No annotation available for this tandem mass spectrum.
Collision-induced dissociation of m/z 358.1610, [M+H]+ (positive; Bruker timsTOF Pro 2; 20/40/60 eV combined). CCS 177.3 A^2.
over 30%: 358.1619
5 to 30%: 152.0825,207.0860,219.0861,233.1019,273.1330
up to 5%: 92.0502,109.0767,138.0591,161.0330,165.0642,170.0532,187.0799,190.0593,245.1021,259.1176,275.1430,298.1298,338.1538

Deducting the [M+H]+ adduct from the precursor gives 358.1610 - 1.0073 = 357.1537 Da.
Formula: C14H18F3N7O, +3.4 ppm, RDBE 8 (one of 62 candidates at 10 ppm).
Here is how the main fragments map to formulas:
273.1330 C12H16F3N4+, loss of C2H3N3O
233.1019 C9H12F3N4+, loss of C5H7N3O
219.0861 C8H10F3N4+, loss of C6H9N3O
207.0860 C7H10F3N4+, loss of C7H9N3O
152.0825 C7H10N3O+, loss of C7H9F3N4
Pretty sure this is 5-{1-[4-(dimethylamino)-6-(trifluoromethyl)pyrimidin-2-yl]piperidin-3-yl}-2,3-dihydro-1H-1,2,4-triazol-3-one, C14H18F3N7O, SMILES c1(=O)nc(C2CCCN(c3nc(N(C)C)cc(C(F)(F)F)n3)C2)[nH][nH]1.
